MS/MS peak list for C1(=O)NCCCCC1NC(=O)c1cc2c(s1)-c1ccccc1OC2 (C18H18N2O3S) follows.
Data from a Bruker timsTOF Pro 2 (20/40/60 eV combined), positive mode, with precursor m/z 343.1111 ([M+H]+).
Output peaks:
s, over 30%: 143.0499; 215.0169 [C12H7O2S+]
m, 5 to 30%: 115.0547; 155.0820 [C7H11N2O2+]; 187.0219 [C11H7OS+]; 217.0145; 343.1110 [C18H19N2O3S+]
w, up to 5%: 128.1077; 138.1283; 189.0211
Collision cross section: 181.8
